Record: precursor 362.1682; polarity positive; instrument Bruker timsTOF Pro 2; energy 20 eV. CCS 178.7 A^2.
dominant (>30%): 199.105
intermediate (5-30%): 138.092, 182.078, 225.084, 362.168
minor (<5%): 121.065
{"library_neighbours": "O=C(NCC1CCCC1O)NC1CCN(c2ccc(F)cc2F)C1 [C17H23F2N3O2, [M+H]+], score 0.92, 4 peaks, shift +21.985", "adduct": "[M+H]+", "formula": "C19H21F2N3O2", "fragments": "225.084 C11H11F2N2O+; 199.105 C10H13F2N2+; 182.078 C10H10F2N+; 138.092 C8H12NO+", "smiles": "O=C(NCCc1cccc(O)c1)NC1CCN(c2c(F)cccc2F)C1"}
